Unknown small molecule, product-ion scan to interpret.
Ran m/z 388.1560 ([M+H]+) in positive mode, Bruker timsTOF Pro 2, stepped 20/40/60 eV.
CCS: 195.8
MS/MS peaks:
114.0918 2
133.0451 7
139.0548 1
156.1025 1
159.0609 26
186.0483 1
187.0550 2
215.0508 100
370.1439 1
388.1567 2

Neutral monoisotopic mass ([M+H]+): 388.1560 - 1.0073 = 387.1487 Da
99 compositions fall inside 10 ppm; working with C21H22FNO5 (+1.3 ppm; RDBE 11).
So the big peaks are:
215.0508 C13H8FO2+, loss of C8H15NO3
159.0609 C11H8F+, loss of C10H15NO5
Suggested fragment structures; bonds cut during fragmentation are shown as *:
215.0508 *C(=O)c1ccc(Oc2cccc(F)c2)cc1
The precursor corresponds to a C21H22FNO5 species with structure O=C(O)CCN(C(=O)c1ccc(Oc2cccc(F)c2)cc1)C1CCOCC1.
